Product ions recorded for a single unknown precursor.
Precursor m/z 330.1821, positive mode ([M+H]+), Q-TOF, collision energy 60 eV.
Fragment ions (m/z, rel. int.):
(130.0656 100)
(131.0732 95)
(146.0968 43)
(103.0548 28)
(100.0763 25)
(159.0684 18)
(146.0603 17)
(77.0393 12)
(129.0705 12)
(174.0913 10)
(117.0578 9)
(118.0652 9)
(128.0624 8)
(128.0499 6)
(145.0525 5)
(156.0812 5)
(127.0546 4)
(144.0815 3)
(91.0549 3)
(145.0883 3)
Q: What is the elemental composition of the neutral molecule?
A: C18H23N3O3
Q: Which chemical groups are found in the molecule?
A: amide; benzene ring; indole
Q: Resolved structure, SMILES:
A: CCNC(=O)C1CN(C(=O)Cc2c[nH]c3cccc(OCC)c23)C1
